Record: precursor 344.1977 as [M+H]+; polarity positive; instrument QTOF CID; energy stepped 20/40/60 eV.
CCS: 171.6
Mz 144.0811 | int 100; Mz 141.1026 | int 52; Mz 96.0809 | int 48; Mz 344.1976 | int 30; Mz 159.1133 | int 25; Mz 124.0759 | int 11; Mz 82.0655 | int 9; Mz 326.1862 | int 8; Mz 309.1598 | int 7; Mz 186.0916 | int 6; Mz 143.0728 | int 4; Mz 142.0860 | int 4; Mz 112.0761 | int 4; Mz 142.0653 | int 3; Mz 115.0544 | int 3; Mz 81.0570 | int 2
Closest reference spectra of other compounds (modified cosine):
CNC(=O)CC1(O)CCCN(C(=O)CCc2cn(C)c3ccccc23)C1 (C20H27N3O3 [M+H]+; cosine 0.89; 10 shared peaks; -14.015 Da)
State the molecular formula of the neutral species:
C19H25N3O3
Annotate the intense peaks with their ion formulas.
326.1862 C19H24N3O2+, 309.1598 C19H21N2O2+, 159.1133 C7H15N2O2+, 144.0811 C10H10N+, 141.1026 C7H13N2O+, 124.0759 C7H10NO+, 96.0809 C6H10N+, 82.0655 C5H8N+
Neutral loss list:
H2O (water) to 326.1862
What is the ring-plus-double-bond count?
9
Annotated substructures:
amide; alcohol; benzene ring; indole; piperidine
In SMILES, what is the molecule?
Cc1cccc2c(CCC(=O)N3CCCC(O)(CC(N)=O)C3)c[nH]c12
